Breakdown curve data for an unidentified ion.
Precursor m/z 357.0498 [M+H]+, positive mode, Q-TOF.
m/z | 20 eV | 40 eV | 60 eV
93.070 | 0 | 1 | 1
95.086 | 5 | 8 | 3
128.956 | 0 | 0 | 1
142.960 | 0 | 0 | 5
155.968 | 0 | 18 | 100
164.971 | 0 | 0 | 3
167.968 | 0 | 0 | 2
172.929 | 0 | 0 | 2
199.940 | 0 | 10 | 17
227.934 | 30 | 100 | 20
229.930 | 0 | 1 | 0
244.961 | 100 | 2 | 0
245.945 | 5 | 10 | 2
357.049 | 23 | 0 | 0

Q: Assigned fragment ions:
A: 244.961 C8H6ClN2OS2+, 227.934 C8H3ClNOS2+, 199.940 C7H3ClNS2+
Q: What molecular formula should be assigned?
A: C15H17ClN2O2S2
Q: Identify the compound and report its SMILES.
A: O=C(NC1CCC(CO)CC1)c1csc(-c2ccc(Cl)s2)n1
